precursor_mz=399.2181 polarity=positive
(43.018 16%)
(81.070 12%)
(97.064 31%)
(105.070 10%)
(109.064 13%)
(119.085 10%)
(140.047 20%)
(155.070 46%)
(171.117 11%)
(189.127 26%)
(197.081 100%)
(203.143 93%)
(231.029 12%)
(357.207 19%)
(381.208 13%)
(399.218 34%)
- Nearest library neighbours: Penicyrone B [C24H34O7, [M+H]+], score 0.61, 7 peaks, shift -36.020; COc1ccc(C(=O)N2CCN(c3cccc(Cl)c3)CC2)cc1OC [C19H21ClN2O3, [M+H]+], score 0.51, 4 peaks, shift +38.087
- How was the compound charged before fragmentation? [M+H-2H2O]+
- Exact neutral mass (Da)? 434.2305
- Formula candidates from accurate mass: C19H36Cl2N6O (-1.9 ppm), C13H33F2N8O4P (-2.5 ppm), C23H35N2O4P (-3.4 ppm), C24H34O7 (+3.5 ppm), C14H32F2N6O7 (+4.4 ppm); 54 CHNOPSFCl formulas within 5 ppm
- MolecularFormula: C24H34O7
- Structural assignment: COc1c(C)c(C(C)(O)C(O)C(C)=CC(C)=CC2(C)OC(C)C3(C)OC23)oc(=O)c1C
- Chemical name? Verrucosidinol
- List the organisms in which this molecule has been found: Penicillium aurantiogriseum
- MS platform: Orbitrap ID-X
- Collision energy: stepped or merged NCE 15/20/60
